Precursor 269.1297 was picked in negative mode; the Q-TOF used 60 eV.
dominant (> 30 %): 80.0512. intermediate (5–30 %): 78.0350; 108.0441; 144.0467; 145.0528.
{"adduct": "[M-H]-", "formula": "C16H18N2O2", "precursor_ion": "C16H17N2O2-", "fragments": "145.0528 C9H7NO-, 144.0467 C9H6NO-, 108.0441 C6H6NO-, 80.0512 C5H6N-, 78.0350 C5H4N-", "smiles": "CCc1cccc(C)c1NC(=O)c1ccn(C)c(=O)c1"}
